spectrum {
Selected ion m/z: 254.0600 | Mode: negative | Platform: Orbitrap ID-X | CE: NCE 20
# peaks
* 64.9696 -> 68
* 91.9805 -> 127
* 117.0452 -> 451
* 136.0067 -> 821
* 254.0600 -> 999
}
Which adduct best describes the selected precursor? [M-H]-
Possible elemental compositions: C8H15F2N3S2 (-1.1 ppm), C10H13N3O3S (-1.9 ppm), C10H10F5NO (-3.8 ppm); 13 CHNOPSFCl formulas within 5 ppm
So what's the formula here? C10H13N3O3S
Note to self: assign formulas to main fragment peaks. 136.0067 C3H6NO3S-; 117.0452 C7H5N2-; 91.9805 CH2NO2S-
Compound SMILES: CC(O)CNS(=O)(=O)c1c[nH]c2ncccc12
